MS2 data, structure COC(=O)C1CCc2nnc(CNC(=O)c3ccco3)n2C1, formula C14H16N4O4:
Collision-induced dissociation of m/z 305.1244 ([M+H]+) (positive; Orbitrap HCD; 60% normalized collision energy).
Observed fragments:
strong (>30%): 95.0124 [C5H3O2+] 134.0710 [C7H8N3+] 135.0788 [C7H9N3+]
medium (5-30%): 55.0176 [C3H3O+] 93.0444 [C5H5N2+] 122.0710 [C6H8N3+] 150.0660 [C7H8N3O+] 162.0661 [C8H8N3O+] 182.0926 [C8H12N3O2+] 194.0924 [C9H12N3O2+]
weak (<5%): 68.0491 [C4H6N+] 71.0488 [C4H7O+] 79.0538 80.0491 [C5H6N+] 87.0437 [C4H7O2+] 95.0601 96.0440 [C5H6NO+] 106.0648 136.0868 [C7H10N3+] 180.0766 [C8H10N3O2+]
